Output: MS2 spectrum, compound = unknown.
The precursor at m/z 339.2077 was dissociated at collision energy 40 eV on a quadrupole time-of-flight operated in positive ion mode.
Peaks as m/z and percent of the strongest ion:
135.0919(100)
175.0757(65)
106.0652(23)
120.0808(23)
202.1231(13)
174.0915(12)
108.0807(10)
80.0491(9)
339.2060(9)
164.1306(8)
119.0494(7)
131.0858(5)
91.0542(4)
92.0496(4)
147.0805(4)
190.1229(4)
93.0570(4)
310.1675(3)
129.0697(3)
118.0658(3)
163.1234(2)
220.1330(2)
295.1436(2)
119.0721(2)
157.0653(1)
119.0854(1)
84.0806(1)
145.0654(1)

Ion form [M+H]+; neutral M computed as 339.2077 - 1.0073 = 338.2004.
10 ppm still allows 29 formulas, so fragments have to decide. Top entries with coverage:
C18H27FN2O3 -0.4 ppm, 98%
C14H26N8S +0.9 ppm, 85%
C21H26N2O2 +2.9 ppm, 100%
C16H27ClN6 +5.5 ppm, 79%
C18H30N2O2S -7.0 ppm, 98%
Formula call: C21H26N2O2 | +2.9 ppm | RDBE 10
Given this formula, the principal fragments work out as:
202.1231 C13H16NO+, loss of C8H11NO
175.0757 C11H11O2+, loss of C10H16N2
174.0915 C11H12NO+, loss of C10H15NO
135.0919 C8H11N2+, loss of C13H16O2
120.0808 C8H10N+, loss of C13H17NO2
108.0807 C7H10N+, loss of C14H17NO2
106.0652 C7H8N+, loss of C14H19NO2
Suggested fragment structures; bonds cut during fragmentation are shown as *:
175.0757 *C(=O)c1cccc(C2CCOC2)c1
120.0808 *C(CC)c1ccncc1
108.0807 *CC(*)c1ccncc1
106.0652 *CC(*)c1ccncc1
Verdict: N-ethyl-3-(oxolan-3-yl)-N-[1-(pyridin-4-yl)propyl]benzamide, formula C21H26N2O2, SMILES C1OCCC1c1cccc(C(=O)N(CC)C(CC)c2ccncc2)c1.
Stereochemistry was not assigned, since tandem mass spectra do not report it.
